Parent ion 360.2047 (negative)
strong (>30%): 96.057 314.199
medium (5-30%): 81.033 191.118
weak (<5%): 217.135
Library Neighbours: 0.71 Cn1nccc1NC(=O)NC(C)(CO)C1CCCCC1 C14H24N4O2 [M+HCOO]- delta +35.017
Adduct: [M+HCOO]-
Formula: C17H25N5O
Fragments: 314.199 C17H24N5O-; 191.118 C11H15N2O-; 96.057 C4H6N3-
Neutral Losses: CH2O2 (formic acid from the adduct) to 314.199
Name: 3-[2-(3-ethyl-4H-1,2,4-triazol-4-yl)ethyl]-1-[(2,4,6-trimethylphenyl)methyl]urea
Smiles: Cc1cc(C)cc(C)c1CNC(=O)NCCn1cnnc1CC
Instrument: Bruker timsTOF Pro 2
Collision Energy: stepped 20/40/60 eV
Ccs: 195.2
